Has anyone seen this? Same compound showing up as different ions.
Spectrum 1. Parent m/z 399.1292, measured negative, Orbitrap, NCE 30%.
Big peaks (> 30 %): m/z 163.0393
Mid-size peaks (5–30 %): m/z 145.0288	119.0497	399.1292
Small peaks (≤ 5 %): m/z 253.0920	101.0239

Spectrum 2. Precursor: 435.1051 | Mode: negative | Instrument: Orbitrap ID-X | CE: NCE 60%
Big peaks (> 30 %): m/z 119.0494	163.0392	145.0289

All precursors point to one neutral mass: 400.1365 from 399.1292 as [M-H]-, 400.1357 from 435.1051 as [M+Cl]-.
Q: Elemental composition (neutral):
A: C18H24O10
Q: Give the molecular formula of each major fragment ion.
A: from the [M+Cl]- precursor, 163.0392 C9H7O3-; 145.0289 C9H5O2-; 119.0494 C8H7O-
Q: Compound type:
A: Glycerolipids
Q: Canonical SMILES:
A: O=C(C=Cc1ccc(O)cc1)OCC(O)COC1OC(CO)C(O)C(O)C1O
Q: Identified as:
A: Regaloside A
